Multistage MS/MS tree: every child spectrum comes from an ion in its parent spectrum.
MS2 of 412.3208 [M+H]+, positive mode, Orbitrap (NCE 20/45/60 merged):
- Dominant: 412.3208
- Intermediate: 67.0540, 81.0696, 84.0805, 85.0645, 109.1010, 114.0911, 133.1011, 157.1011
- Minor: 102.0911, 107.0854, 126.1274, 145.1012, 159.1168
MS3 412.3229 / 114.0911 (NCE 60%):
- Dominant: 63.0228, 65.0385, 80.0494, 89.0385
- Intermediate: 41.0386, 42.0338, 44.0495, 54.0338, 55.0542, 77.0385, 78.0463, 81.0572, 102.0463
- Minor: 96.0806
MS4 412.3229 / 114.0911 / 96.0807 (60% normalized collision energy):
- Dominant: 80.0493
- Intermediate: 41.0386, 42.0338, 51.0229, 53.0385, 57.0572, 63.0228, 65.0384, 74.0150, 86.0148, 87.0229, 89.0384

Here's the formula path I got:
C27H42NO2+, minus C21H30O gives C6H12NO+, minus H2O gives C6H10N+
1. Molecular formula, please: C27H41NO2
2. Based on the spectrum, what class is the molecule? Lipids and lipid-like molecules > Steroids and steroid derivatives
3. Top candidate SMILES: CC1=C2CC3C(CC=C4CC(O)CCC43C)C2CCC12OC1CC(C)CNC1C2C
4. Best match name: Cyclopamine
